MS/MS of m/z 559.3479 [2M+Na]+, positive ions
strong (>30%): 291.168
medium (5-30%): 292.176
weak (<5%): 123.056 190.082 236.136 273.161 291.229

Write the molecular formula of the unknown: C14H24N2O3
Connectivity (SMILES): O=C(CN1CCCCCCC1=O)NCC1CCCO1
What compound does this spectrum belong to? 2-(2-oxoazocan-1-yl)-N-[(oxolan-2-yl)methyl]acetamide
Instrument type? Bruker timsTOF Pro 2
CE: 60 eV
Collision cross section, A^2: 234.4
